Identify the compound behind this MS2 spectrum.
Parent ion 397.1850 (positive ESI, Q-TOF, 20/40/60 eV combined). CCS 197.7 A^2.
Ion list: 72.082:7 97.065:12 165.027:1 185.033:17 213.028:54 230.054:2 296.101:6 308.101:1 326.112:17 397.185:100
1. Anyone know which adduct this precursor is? [M+H]+
2. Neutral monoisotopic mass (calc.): 396.1773
3. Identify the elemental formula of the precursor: C19H24F3N4O2+
4. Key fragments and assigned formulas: 326.112 C15H15F3N3O2+; 296.101 C14H13F3N3O+; 213.028 C9H4F3N2O+; 185.033 C8H4F3N2+; 97.065 C6H9O+; 72.082 C4H10N+
5. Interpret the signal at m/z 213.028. C9H4F3N2O+
6. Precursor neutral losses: C4H9N (pyrrolidine) to 326.112
7. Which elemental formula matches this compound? C19H23F3N4O2
8. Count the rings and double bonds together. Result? 9
9. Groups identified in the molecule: amide; tertiary amine; pyridine; pyrrolidine; imidazole; trifluoromethyl
10. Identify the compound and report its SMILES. O=C(NCC1(N2CCCC2)CCOCC1)c1ccc2nc(C(F)(F)F)cn2c1
11. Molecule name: N-{[4-(pyrrolidin-1-yl)oxan-4-yl]methyl}-2-(trifluoromethyl)imidazo[1,2-a]pyridine-6-carboxamide
